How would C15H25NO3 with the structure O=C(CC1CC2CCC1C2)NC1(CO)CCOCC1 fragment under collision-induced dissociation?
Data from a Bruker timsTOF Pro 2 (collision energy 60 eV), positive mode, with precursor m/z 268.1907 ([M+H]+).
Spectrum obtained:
65.0397	6
67.0550	28
77.0395	10
79.0551	9
81.0705	6
91.0554	9
93.0708	14
95.0859	100
97.0643	2
107.0849	2
109.1013	8
Collision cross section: 165.3
